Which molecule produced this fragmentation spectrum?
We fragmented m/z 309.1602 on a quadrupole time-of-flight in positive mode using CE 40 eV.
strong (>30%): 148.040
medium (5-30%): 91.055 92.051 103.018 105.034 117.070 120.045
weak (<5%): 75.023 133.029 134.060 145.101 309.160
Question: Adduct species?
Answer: [M+H]+
Question: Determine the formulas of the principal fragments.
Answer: 148.040 C8H6NO2+, 133.029 C8H5O2+, 120.045 C7H6NO+, 117.070 C9H9+, 105.034 C7H5O+, 103.018 C7H3O+, 92.051 C6H6N+, 91.055 C7H7+
Question: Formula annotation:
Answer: C19H20N2O2
Question: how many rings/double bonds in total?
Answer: 11
Question: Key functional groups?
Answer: amide, benzene ring, pyrrolidine
Question: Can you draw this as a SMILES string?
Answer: NC(=O)c1cccc(C(=O)N2CCC(Cc3ccccc3)C2)c1
